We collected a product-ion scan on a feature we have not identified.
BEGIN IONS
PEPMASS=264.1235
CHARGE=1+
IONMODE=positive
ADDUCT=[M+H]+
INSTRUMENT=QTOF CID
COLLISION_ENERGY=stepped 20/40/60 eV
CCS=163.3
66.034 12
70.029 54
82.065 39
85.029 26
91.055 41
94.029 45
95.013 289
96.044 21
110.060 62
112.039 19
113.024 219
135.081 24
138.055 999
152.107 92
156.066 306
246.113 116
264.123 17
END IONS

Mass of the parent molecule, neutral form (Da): 263.1158
What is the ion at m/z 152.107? C9H14NO+
Molecular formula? C14H17NO4
Structure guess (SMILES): Cc1ccccc1OCCNC(=O)C1CC1C(=O)O
